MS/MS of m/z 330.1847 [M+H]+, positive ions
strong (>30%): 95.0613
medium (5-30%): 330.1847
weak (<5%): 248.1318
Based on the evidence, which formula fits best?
C16H20FN7
Peak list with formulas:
95.0613 C5H7N2+
RDBE:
10
Substructures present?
tertiary amine; nitrile; pyrrolidine; pyrazole; pyrimidine
Tentative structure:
Cc1cc(C#N)nc(NCC2CC(F)CN2Cc2cnn(C)c2)n1
MS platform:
Bruker timsTOF Pro 2
CE:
20 eV
Collision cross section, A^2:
172.9
